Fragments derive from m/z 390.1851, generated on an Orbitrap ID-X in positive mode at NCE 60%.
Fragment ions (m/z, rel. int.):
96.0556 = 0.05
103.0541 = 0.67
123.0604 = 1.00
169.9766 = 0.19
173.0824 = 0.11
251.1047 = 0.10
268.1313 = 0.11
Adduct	[M+H]+
Neutral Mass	389.1764
Candidate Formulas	C20H25ClFN5 (-1.1 ppm), C21H20FN7 (+3.6 ppm), C13H21F6N7 (+4.0 ppm); 45 CHNOPSFCl formulas within 5 ppm
Formula	C21H20FN7
Precursor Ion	C21H21FN7+
Fragments	173.0824 C9H9N4+; 123.0604 C8H8F+; 103.0541 C8H7+
Rdbe	15
Groups	benzene ring, pyridine, pyrazole, aryl fluoride
Smiles	c1nccnc1Nc1cc(-c2cnn(C)c2)cc(NC(C)c2ccc(F)cc2)n1
Name	ilginatinib
